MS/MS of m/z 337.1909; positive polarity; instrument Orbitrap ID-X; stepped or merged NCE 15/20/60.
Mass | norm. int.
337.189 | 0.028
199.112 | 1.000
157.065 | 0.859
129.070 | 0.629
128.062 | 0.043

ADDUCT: [M+H]+
NEUTRAL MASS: 336.1838
CANDIDATE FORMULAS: C21H24N2O2 (-0.5 ppm), C16H25ClN6 (+2.1 ppm), C18H25FN2O3 (-3.9 ppm); 15 CHNOPSFCl formulas within 5 ppm
FORMULA: C21H24N2O2
SMILES: c1cccc(OCCNCc2c(OC(C)C)ccc3ccccc23)n1
